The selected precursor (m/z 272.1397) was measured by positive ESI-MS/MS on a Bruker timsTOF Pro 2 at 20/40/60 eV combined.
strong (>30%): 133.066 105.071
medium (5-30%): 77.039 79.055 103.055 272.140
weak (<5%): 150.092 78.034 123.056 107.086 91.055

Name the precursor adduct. [M+H]+. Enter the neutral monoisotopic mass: 271.1321. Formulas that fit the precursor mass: C15H17N3O2 (+1.3 ppm), C13H22NO3P (-4.8 ppm), C7H22ClN7S (-8.0 ppm); 19 CHNOPSFCl formulas within 10 ppm. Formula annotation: C15H17N3O2. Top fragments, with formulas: 150.092 C9H12NO+; 133.066 C9H9O+; 105.071 C8H9+; 103.055 C8H7+; 77.039 C6H5+. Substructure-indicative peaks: 77.039 = phenyl. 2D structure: Cc1cc(C)cc(C(=O)NC(c2ncon2)C2CC2)c1.
